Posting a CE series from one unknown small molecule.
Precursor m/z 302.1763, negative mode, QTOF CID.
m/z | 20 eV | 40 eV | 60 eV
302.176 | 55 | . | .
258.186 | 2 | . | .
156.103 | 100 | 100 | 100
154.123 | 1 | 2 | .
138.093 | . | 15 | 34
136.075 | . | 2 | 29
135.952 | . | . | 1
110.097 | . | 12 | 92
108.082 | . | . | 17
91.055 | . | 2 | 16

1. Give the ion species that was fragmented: [M-H]-
2. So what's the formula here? C18H25NO3
3. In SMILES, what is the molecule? c1ccccc1CCCC(=O)N1CCCCC1CCC(=O)O
